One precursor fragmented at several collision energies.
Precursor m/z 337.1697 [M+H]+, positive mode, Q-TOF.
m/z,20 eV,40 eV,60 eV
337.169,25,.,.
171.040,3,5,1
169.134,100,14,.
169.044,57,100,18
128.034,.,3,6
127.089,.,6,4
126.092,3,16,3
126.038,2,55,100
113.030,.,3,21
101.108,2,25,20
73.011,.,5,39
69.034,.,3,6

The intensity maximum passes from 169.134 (C9H17N2O+) at low energy to 126.038 (C6H8NS+) at high energy.
Exercise: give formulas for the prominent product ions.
169.134 C9H17N2O+; 169.044 C7H9N2OS+; 126.092 C7H12NO+; 126.038 C6H8NS+; 113.030 C5H7NS+; 101.108 C5H13N2+
What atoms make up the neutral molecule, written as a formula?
C16H24N4O2S
Propose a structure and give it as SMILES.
Cc1cnc(CCNC(=O)N2CCCN(C(=O)C3CC3)CC2)s1
